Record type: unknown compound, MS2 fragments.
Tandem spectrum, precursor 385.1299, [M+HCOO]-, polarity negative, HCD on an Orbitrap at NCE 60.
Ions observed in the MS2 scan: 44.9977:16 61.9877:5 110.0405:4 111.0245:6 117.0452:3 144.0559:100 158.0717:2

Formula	C18H17FN4O2
Smiles	O=C(COc1ccc(F)cc1)NCCn1cc(-c2ccncc2)cn1
